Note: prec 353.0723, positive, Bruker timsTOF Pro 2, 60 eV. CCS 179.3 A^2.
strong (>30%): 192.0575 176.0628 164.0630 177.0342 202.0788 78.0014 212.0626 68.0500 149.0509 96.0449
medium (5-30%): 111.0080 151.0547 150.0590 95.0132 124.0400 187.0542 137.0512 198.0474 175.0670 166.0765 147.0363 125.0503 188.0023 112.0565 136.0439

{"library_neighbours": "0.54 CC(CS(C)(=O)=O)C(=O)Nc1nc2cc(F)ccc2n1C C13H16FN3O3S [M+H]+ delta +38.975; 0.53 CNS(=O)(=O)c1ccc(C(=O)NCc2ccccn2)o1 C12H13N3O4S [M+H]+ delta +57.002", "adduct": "[M+H]+", "candidate_formulas": "C8H19Cl2FN6O2S (-0.3 ppm), C10H16ClF3N2O6 (+0.4 ppm), C14H13FN4O4S (+2.5 ppm), C13H24Cl2F2S2 (-4.1 ppm); 135 CHNOPSFCl formulas within 10 ppm", "formula": "C14H13FN4O4S", "fragments": "202.0788 C11H9FN3+; 192.0575 C9H7FN3O+; 176.0628 C9H7FN3+; 164.0630 C8H7FN3+; 78.0014 CH4NOS+", "smiles": "CNS(=O)(=O)c1ccc(C(=O)Nc2nc3cc(F)ccc3n2C)o1"}
